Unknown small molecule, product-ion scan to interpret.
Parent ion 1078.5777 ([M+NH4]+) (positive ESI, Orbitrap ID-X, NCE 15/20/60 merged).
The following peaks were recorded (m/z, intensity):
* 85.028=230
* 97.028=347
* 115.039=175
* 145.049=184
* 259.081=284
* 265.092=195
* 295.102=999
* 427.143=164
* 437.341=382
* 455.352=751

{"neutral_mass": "1060.5454", "precursor_ion": "C52H88NO22+", "fragments": "455.352 C30H47O3+; 437.341 C30H45O2+; 295.102 C11H19O9+; 265.092 C10H17O8+; 259.081 C11H15O7+; 145.049 C6H9O4+; 97.028 C5H5O2+; 85.028 C4H5O2+", "formula": "C52H84O22", "rdbe": "11", "class": "Prenol lipids", "np_class": "Terpenoids > Triterpenoids", "groups": "aldehyde; alcohol; glycoside", "smiles": "CC1(C=O)CCC23COC4(CCC5C6(C)CCC(OC7OCC(OC8OC(CO)C(O)C(O)C8OC8OCC(O)C(O)C8O)C(O)C7OC7OC(CO)C(O)C(O)C7O)C(C)(C)C6CCC5(C)C4(C)CC2O)C3C1", "name": "Ardisiacrispin A"}
